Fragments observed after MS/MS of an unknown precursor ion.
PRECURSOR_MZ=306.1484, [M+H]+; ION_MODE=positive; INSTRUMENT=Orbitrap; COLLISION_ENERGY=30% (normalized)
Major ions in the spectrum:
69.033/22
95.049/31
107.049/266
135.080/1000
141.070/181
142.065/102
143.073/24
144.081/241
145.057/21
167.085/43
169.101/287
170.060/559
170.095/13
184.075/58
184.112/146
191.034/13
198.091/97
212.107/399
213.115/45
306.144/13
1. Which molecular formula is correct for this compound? C20H19NO2
2. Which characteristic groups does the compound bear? amide; benzene ring
3. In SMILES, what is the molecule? O=C(Nc1cccc2ccccc12)C(CC)Oc1ccccc1
